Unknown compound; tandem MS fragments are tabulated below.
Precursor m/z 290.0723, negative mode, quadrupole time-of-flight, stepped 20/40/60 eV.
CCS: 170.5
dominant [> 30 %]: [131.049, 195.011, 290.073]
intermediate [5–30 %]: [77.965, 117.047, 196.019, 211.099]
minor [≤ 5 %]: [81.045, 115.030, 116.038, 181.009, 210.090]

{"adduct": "[M-H]-", "formula": "C12H13N5O2S", "smiles": "N#Cc1cc(S(N)(=O)=O)ccc1NCc1cnn(C)c1", "name": "3-cyano-4-{[(1-methyl-1H-pyrazol-4-yl)methyl]amino}benzene-1-sulfonamide"}
